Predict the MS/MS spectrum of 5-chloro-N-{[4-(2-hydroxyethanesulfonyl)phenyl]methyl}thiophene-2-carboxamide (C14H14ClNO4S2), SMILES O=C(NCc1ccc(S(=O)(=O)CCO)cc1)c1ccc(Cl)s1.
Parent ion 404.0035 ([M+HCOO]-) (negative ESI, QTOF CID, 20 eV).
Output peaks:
210.022=13 C9H8NO3S-
210.027=2
240.033=12 C10H10NO4S-
327.987=64 C13H11ClNO3S2-
357.998=100 C14H13ClNO4S2-
CCS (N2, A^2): 186.6
